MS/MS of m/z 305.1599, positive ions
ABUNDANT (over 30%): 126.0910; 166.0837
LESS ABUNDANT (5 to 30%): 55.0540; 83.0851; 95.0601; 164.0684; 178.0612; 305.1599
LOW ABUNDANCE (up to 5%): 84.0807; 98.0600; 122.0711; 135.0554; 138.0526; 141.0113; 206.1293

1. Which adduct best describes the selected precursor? [M+H]+
2. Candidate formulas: C9H21N8O2P (+0.4 ppm), C10H20F4N4O2 (+1.3 ppm), C15H23ClF2N2 (+2.8 ppm), C15H20N4O3 (-3.0 ppm); 11 CHNOPSFCl formulas within 5 ppm
3. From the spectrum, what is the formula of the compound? C15H20N4O3
4. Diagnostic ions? 84.0807 = tetrahydropyridinium (piperidine type)
5. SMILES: CC1CCN(C(=O)C(=O)N2CCc3c(nc[nH]c3=O)C2)CC1
6. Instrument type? Orbitrap ID-X
7. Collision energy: 30% (normalized)
